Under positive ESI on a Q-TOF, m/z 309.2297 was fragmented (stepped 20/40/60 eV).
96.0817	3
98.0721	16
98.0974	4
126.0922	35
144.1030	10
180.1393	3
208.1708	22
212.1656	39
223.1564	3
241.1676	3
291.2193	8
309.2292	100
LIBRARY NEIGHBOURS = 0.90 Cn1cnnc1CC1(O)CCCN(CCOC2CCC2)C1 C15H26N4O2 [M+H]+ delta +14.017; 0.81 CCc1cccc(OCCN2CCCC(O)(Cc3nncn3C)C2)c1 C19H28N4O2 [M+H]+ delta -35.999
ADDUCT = [M+H]+
FORMULA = C16H28N4O2
FRAGMENTS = 212.1656 C12H22NO2+; 208.1708 C13H22NO+; 126.0922 C7H12NO+
SMILES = Cn1cnnc1CC1(O)CCCN(CCOCC2CCC2)C1
